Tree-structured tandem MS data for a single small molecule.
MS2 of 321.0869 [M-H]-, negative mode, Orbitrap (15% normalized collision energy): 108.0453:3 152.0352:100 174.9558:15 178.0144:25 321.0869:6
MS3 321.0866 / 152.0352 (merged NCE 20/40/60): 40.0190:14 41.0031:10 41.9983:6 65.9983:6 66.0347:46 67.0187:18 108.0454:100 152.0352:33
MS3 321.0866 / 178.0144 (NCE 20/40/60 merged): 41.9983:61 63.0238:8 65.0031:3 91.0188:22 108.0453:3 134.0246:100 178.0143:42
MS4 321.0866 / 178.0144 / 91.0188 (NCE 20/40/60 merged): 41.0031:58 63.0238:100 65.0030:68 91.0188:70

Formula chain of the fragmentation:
C18H13N2O4-, minus C11H7NO gives C7H6NO3-
C18H13N2O4-, minus C10H9N gives C8H4NO4-, minus C2HNO3 gives C6H3O-
Identify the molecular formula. C18H14N2O4
Give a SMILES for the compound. O=C(Nc1cc(O)cc(C(=O)O)c1)Nc1ccc2ccccc2c1
What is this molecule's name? FzM1.8
